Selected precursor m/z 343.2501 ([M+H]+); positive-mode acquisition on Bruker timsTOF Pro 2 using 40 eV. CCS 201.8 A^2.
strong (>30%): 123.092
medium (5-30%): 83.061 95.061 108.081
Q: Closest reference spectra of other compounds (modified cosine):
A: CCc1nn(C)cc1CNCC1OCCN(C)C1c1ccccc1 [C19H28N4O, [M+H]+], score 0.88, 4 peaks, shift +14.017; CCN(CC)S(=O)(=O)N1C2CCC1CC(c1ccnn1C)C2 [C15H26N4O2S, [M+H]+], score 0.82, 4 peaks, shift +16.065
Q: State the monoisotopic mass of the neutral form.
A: 342.2420
Q: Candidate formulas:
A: C12H32ClFN8 (+1.7 ppm), C20H30N4O (+2.5 ppm), C20H38S2 (+3.9 ppm), C14H32F2N4O3 (-4.2 ppm), C13H27FN10 (+7.0 ppm); 13 CHNOPSFCl formulas within 10 ppm
Q: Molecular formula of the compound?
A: C20H30N4O
Q: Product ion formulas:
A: 123.092 C7H11N2+; 108.081 C7H10N+; 83.061 C4H7N2+
Q: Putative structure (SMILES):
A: Cc1c(NC(C)C(C)C)cccc1C(=O)NC(C)(C)c1cnn(C)c1
